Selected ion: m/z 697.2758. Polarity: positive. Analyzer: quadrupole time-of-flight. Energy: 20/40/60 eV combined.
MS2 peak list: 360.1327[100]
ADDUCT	[2M+Na]+
NEUTRAL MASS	337.1426
FORMULA	C19H19N3O3
PRECURSOR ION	C38H38N6NaO6+
RDBE	12
